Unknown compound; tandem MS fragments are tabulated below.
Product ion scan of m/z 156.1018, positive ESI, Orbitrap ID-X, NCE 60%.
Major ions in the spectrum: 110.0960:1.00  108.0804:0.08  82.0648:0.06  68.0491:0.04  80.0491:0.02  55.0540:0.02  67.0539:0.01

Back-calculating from [M+H]+, 156.1018 - 1.0073 yields a neutral mass of 155.0945 Da.
Formula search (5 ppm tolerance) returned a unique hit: C8H13NO2 [-0.7 ppm; RDBE 3].
Subformula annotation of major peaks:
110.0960 C7H12N+, loss of formic acid (or H2O + CO) (CH2O2)
108.0804 C7H10N+, loss of CH4O2
82.0648 C5H8N+, loss of C3H6O2 (methyl acetate or propionic acid)
68.0491 C4H6N+, loss of C4H8O2
For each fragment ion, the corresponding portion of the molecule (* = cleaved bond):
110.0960 *C12CCCN1CCC2
108.0804 *C12CCCN1CCC2
Everything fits O=C(O)C12CCCN1CCC2, a C8H13NO2 molecule.
